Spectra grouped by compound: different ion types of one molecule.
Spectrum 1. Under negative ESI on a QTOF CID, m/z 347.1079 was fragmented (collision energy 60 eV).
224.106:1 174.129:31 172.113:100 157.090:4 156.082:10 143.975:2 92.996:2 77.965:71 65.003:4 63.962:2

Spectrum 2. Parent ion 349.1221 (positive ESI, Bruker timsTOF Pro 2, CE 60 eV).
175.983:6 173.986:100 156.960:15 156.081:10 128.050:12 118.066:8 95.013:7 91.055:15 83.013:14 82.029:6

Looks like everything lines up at 348.1152 from 347.1079 as [M-H]-, 348.1148 from 349.1221 as [M+H]+ neutral.
1. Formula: C17H20N2O4S
2. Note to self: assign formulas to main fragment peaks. from the [M-H]- precursor, 174.129 C12H16N-; 172.113 C12H14N-; 157.090 C11H11N-; 156.082 C11H10N-; 77.965 NO2S-
3. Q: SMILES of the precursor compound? CC(C)(C)c1ccc2c(c1)CCN2C(=O)c1coc(S(N)(=O)=O)c1
